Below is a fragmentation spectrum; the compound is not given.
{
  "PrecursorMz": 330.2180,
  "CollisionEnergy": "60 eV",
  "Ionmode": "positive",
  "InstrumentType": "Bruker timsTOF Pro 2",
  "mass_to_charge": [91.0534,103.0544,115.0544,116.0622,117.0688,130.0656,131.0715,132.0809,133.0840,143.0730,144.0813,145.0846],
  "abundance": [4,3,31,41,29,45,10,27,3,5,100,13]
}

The [M+H]+ assignment implies a neutral mass of 330.2180 - 1.0073 = 329.2107 Da.
Candidate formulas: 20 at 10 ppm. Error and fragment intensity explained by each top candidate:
C10H29FN7O2P +0.9 ppm, 52%
C19H27N3O2 +1.2 ppm, 85%
C9H25F2N9O2 +2.4 ppm, 37%
C15H23N9 +9.4 ppm, 81%
Formula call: C19H27N3O2 | +1.2 ppm | RDBE 8
Reading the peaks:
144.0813 C10H10N+, loss of C9H18N2O2
143.0730 C10H9N+, loss of C9H19N2O2
132.0809 C9H10N+, loss of C10H18N2O2
130.0656 C9H8N+, loss of C10H20N2O2
117.0688 C9H9+, loss of C10H19N3O2
116.0622 C9H8+, loss of C10H20N3O2
115.0544 C9H7+, loss of C10H21N3O2
This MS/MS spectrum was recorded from c12ccccc1CC(C(N)=O)N(CC(=O)NCC1CCCCC1)C2, which has the formula C19H27N3O2.
